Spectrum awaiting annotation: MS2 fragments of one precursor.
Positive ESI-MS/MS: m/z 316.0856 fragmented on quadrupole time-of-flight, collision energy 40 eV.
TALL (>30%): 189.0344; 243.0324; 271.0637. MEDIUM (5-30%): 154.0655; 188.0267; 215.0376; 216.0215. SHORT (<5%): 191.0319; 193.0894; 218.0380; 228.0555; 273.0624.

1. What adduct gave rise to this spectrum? [M+H]+
2. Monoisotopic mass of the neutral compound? 315.0775
3. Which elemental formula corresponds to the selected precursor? C16H15ClN3O2+
4. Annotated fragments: 271.0637 C15H12ClN2O+; 243.0324 C13H8ClN2O+; 188.0267 C11H7ClN+
5. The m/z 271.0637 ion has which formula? C15H12ClN2O+
6. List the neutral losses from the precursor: CH3NO (formamide (or NH3 + CO)) to 271.0637
7. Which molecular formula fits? C16H14ClN3O2
8. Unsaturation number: 11
9. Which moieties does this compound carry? amide; benzene ring; pyridine; aryl chloride
10. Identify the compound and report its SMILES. O=C(N)C1(NC(=O)c2cncc(-c3ccc(Cl)cc3)c2)CC1
